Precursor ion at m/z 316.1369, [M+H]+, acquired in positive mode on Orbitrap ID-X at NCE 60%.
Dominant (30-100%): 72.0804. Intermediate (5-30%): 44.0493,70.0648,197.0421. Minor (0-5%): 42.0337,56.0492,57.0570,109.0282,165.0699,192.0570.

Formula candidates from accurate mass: C10H23ClFN5OS (+0.1 ppm), C18H21NO2S (+1.0 ppm), C8H19F2N7O2S (+2.3 ppm), C10H25N3O4S2 (+3.1 ppm), C9H22ClN5O5 (-4.2 ppm); 17 CHNOPSFCl formulas within 5 ppm. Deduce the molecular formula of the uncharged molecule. C18H21NO2S. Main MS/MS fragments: 197.0421 C13H9S+, 72.0804 C4H10N+, 70.0648 C4H8N+, 57.0570 C3H7N+, 44.0493 C2H6N+, 42.0337 C2H4N+. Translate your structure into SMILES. c12ccccc1Sc1c(OCCN(C)C)cccc1C(O)C2. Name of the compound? 6-[2-(dimethylamino)ethoxy]-10,11-dihydrodibenzo[b,f]thiepin-10-ol.
